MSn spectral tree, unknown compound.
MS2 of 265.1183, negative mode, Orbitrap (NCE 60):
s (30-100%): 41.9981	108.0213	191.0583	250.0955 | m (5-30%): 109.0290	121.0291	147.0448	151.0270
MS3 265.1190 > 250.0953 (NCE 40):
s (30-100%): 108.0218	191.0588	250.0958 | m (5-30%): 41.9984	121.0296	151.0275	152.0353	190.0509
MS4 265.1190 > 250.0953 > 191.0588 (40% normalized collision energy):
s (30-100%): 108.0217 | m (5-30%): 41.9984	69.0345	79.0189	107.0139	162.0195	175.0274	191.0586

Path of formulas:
C13H17N2O4- -(CH3)-> C12H14N2O4- -(C2H5NO)-> C10H9NO3-
Q: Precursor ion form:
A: [M-H]-
Q: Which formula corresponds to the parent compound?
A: C13H18N2O4
Q: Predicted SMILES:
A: COc1ccc(O)c(C(=O)NCC2CNCCO2)c1
Q: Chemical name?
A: 2-hydroxy-5-methoxy-N-[(morpholin-2-yl)methyl]benzamide
